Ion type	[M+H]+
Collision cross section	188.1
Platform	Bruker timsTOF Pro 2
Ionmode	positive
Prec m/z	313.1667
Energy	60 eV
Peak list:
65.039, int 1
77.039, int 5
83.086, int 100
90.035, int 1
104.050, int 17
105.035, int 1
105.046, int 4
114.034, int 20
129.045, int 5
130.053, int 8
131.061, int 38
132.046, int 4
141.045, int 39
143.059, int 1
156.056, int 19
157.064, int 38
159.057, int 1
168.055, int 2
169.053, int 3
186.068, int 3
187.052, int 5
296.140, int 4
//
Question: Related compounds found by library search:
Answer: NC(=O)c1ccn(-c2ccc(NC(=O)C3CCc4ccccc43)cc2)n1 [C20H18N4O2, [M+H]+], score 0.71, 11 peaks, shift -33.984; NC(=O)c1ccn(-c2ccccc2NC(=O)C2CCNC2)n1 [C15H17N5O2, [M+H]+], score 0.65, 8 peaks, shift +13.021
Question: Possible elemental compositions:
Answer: C17H20N4O2 (+2.6 ppm), C15H25N2O3P (-2.7 ppm), C16H25ClN2O2 (-3.3 ppm), C14H24ClF3N2 (+4.5 ppm), C14H21F5N2 (-9.8 ppm); 31 CHNOPSFCl formulas within 10 ppm
Question: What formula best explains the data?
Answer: C17H20N4O2
Question: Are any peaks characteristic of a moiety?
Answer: 77.039 = phenyl
Question: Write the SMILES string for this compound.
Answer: CC1(C(=O)Nc2ccc(-n3ccc(C(N)=O)n3)cc2)CCCC1
